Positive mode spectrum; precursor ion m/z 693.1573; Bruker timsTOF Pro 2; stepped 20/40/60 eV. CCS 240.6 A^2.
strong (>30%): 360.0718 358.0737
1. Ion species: [2M+Na]+
2. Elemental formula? C16H15ClFN3O2
